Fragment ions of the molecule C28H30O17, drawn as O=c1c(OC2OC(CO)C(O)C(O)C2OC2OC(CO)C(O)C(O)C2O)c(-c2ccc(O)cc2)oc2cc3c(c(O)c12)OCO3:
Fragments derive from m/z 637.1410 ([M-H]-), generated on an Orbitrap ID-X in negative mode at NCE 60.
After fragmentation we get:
m_z: [151.0034,227.0340,255.0286,283.0234,284.0309,285.0389,311.0175,312.0258]
RelativeIntensity: [23,21,78,100,24,25,19,35]
